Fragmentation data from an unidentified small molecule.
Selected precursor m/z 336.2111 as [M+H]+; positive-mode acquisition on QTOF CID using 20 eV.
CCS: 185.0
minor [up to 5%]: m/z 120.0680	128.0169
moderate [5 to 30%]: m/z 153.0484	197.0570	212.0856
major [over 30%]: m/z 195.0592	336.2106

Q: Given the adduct [M+H]+, what is the neutral mass? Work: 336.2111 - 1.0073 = 335.2038 Da.
Candidates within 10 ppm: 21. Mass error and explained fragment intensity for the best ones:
C18H29N3OS +2.1 ppm, 96%
C10H25N9O4 +2.6 ppm, 86%
C17H31ClFNO2 +3.2 ppm, 92%
C16H31FNO3P +3.8 ppm, 92%
Top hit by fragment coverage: C18H29N3OS [+2.1 ppm, RDBE 6]
Sub-formulas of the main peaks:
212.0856 C9H14N3OS+, loss of C9H16
195.0592 C9H11N2OS+, loss of C9H19N
153.0484 C7H9N2S+, loss of C11H21NO
The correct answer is N-[4-({[(2R)-1-cyclohexylpropan-2-yl]amino}methyl)-1,3-thiazol-2-yl]-N-cyclopropylacetamide, C18H29N3OS, SMILES CC(=O)N(c1nc(CNC(C)CC2CCCCC2)cs1)C1CC1.
